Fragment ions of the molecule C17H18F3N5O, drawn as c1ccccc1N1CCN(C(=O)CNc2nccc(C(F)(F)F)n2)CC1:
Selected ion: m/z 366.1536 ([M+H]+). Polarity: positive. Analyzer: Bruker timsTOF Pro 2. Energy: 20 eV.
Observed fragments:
LARGE at m/z 163.1235	204.0385.
MEDIUM at m/z 176.0435	366.1543.
